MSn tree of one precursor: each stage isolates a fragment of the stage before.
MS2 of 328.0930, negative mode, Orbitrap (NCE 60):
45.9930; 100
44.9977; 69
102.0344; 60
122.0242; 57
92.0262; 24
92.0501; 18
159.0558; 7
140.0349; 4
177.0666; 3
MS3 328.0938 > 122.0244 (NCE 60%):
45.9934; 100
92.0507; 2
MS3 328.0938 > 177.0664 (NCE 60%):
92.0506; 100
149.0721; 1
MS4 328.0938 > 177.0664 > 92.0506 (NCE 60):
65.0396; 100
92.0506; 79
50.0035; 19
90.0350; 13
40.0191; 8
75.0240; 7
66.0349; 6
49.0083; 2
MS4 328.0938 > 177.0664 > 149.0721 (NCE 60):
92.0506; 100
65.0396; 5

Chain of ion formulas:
C16H14N3O5- -(C10H10N2O3)-> C6H4NO2-
C16H14N3O5- -(C7H5NO3)-> C9H9N2O2- -(C3H3NO2)-> C6H6N-
C16H14N3O5- -(C7H5NO3)-> C9H9N2O2- -(CO)-> C8H9N2O-
Adduct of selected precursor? [M+HCOO]-
Deduce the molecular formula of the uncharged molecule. C15H13N3O3
Putative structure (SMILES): CN1C(=O)c2ccccc2NC1c1ccc([N+](=O)[O-])cc1
